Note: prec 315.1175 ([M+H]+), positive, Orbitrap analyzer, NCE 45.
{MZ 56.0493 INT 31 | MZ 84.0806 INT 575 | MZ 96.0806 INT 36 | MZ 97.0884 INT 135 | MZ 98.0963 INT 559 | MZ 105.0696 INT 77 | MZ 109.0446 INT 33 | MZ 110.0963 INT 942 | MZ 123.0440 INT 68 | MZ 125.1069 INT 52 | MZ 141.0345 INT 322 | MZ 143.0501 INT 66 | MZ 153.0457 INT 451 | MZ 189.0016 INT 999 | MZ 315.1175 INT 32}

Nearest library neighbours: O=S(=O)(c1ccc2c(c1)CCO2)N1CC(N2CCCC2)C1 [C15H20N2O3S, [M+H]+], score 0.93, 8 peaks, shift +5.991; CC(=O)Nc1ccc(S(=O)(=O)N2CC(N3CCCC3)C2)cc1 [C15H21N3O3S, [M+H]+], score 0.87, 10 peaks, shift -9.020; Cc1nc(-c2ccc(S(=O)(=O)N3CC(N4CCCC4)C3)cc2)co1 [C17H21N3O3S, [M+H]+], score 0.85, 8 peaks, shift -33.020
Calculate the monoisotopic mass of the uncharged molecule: 314.1100
Elemental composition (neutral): C14H19FN2O3S
Main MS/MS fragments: 189.0016 C7H6FO3S+; 125.1069 C7H13N2+; 110.0963 C7H12N+; 109.0446 C7H6F+; 98.0963 C6H12N+; 97.0884 C6H11N+; 96.0806 C6H10N+; 84.0806 C5H10N+
Q: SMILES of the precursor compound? COc1ccc(S(=O)(=O)N2CC(N3CCCC3)C2)cc1F
